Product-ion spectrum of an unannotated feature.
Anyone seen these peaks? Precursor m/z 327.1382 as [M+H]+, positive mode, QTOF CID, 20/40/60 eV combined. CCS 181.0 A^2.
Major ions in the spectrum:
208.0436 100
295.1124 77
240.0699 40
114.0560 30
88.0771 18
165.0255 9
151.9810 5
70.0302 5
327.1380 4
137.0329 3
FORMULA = C15H22N2O4S
SMILES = COC(=O)c1cc(C(C)(C)C)sc1NC(=O)N1CCOCC1
